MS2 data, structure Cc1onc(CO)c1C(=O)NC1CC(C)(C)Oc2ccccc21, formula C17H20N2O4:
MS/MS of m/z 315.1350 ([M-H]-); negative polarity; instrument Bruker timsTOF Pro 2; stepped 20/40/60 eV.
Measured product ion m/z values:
82.030   241 C4H4NO-, 93.034   219 C6H5O-, 118.029   282 C7H4NO-, 120.046   540 C7H6NO-, 186.057   28 C11H8NO2-, 229.062   261 C12H9N2O3-, 285.124   1000 C16H17N2O3-
Ion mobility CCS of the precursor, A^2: 249.1
